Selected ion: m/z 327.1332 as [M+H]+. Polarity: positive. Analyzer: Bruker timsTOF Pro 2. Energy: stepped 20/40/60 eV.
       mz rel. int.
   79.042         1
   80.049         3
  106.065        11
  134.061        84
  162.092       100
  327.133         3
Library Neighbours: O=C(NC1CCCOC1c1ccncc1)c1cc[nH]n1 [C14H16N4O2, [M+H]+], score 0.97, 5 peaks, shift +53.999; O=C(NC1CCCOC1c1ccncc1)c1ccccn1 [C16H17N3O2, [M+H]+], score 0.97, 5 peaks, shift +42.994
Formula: C18H18N2O4
Smiles: O=C(O)c1cccc(C(=O)NC2CCCOC2c2ccncc2)c1
